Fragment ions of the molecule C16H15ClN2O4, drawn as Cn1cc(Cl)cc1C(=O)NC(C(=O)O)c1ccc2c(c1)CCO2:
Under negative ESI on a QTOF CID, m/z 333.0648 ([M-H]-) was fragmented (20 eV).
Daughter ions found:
[114.0122]=28, [146.0617]=7, [289.0750]=100
CCS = 257.9
